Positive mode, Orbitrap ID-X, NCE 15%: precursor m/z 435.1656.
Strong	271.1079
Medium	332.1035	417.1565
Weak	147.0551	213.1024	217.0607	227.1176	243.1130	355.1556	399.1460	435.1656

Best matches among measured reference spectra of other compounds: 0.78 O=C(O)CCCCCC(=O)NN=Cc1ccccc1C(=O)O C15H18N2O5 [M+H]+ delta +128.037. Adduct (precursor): [M+H]+. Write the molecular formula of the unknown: C23H22N4O5. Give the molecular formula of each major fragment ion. 417.1565 C23H21N4O4+, 332.1035 C19H14N3O3+, 271.1079 C15H15N2O3+. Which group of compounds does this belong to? Benzodiazines. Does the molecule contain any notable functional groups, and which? carboxylic acid, lactam, alcohol, secondary amine, benzene ring, pyrimidine. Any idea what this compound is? Tryptoquivaline Q. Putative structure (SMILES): CC1(C)NC2N(C1=O)c1ccccc1C2(O)CC(C(=O)O)n1cnc2ccccc2c1=O.
